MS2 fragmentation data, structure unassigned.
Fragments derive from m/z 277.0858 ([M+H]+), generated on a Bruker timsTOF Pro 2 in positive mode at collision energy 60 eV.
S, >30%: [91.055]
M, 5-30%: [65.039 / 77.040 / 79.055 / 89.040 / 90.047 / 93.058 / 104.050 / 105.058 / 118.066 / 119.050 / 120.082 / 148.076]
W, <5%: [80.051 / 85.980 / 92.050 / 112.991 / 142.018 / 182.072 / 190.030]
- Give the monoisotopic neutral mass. 276.0778
- Can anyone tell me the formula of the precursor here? C13H14ClN4O+
- List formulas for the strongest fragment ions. 148.076 C9H10NO+; 120.082 C8H10N+; 119.050 C8H7O+; 118.066 C8H8N+; 105.058 C7H7N+; 91.055 C7H7+; 90.047 C7H6+; 77.040 C6H5+
- Give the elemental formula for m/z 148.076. C9H10NO+
- The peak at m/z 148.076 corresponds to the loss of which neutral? C4H4ClN3
- Notable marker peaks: 91.055 = benzyl/tropylium, 77.040 = phenyl
- Determine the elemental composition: C13H13ClN4O
- Inferred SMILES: CNC(=O)c1cccc(CNc2ncncc2Cl)c1
